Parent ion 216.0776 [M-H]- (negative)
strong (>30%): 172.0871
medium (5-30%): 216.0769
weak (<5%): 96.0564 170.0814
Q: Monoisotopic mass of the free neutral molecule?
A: 217.0851
Q: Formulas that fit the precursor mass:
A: C11H11N3O2 (-1.2 ppm), C8H15ClF3N (+1.7 ppm), C6H12ClN7 (+2.8 ppm); 4 CHNOPSFCl formulas within 5 ppm
Q: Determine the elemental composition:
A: C11H11N3O2
Q: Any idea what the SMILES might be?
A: Cc1nc(C)n(-c2ccc(C(=O)O)cc2)n1
Q: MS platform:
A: Orbitrap ID-X
Q: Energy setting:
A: 20% (normalized)
